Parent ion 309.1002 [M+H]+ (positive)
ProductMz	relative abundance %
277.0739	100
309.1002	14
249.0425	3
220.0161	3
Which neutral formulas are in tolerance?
C15H17ClN2O3 (+0.5 ppm), C10H14F2N4O5 (-1.0 ppm), C9H20F3N2O2PS (-1.9 ppm), C11H21ClF3O2P (+3.1 ppm), C9H18ClN6O2P (+3.8 ppm); 28 CHNOPSFCl formulas within 5 ppm
Empirical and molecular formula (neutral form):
C15H17ClN2O3
Annotated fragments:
277.0739 C14H14ClN2O2+; 249.0425 C12H10ClN2O2+
Which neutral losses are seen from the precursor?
CH4O (methanol) to 277.0739
Compute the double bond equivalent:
8
Structural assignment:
C(C(=O)NCCCOC)c1cc(-c2ccc(Cl)cc2)on1
Which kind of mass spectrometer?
Orbitrap ID-X
Energy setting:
15% (normalized)
